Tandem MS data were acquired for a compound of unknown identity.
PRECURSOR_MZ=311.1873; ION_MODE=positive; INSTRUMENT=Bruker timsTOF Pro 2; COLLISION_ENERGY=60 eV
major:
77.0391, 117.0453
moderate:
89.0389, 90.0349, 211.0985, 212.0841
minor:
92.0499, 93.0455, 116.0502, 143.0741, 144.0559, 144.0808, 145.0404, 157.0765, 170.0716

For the [M+H]+ case the neutral comes to 311.1873 - 1.0073 = 310.1800 Da.
Got 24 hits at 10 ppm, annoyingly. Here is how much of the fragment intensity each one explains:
C15H23FN4O2 -1.5 ppm, 93%
C18H22N4O +2.1 ppm, 100%
C16H27N2O2P -3.2 ppm, 97%
Tied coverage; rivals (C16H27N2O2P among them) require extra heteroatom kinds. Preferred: C18H22N4O, +2.1 ppm, RDBE 10.
So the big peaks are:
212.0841 C12H10N3O+, loss of C6H13N
211.0985 C12H11N4+, loss of C6H12O
90.0349 C6H4N+, loss of C12H19N3O
77.0391 C6H5+, loss of C12H18N4O; phenyl
Fragmentation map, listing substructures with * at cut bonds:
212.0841 *C(=O)c1nc(C2CC2)n(-c2ccccc2)n1
77.0391 *c1ccccc1
Result: 5-cyclopropyl-N-(cyclopropylmethyl)-N-ethyl-1-phenyl-1H-1,2,4-triazole-3-carboxamide | C18H22N4O | CCN(CC1CC1)C(=O)c1nc(C2CC2)n(-c2ccccc2)n1
